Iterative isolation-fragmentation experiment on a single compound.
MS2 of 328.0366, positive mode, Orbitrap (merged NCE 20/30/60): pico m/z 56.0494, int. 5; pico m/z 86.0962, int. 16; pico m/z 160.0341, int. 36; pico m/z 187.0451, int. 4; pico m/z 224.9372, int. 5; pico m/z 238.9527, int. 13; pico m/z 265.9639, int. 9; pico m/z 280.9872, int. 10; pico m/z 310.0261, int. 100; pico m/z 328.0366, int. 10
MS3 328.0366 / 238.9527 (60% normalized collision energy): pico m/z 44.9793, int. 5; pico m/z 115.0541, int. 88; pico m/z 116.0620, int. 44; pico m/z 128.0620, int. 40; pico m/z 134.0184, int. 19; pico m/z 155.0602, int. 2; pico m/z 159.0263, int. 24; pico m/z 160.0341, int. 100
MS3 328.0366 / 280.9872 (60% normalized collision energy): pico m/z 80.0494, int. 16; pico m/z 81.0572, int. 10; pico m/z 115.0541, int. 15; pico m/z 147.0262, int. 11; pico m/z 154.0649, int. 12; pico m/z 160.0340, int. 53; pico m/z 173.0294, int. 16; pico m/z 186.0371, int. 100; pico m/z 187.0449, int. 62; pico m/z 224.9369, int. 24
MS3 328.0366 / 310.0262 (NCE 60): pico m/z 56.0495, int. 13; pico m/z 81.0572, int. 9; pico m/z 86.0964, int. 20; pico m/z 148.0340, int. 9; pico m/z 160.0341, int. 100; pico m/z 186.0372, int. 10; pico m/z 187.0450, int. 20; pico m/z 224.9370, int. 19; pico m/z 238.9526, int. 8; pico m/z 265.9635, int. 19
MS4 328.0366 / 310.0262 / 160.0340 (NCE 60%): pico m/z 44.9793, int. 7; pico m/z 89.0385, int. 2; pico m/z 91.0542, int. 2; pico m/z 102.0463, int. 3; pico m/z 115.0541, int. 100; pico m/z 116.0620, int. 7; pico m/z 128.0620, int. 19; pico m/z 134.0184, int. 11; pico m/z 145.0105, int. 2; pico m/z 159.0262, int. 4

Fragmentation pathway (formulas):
C14H19BrNOS+, minus C4H11NO gives C10H8BrS+
C14H19BrNOS+, minus C2H7O gives C12H12BrNS+
C14H19BrNOS+, minus H2O gives C14H17BrNS+, minus C4H9BrN gives C10H8S+
Ion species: [M+H]+
So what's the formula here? C14H18BrNOS
Structure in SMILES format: c1cc(Br)cc2cc(C(O)CN(CC)CC)sc12
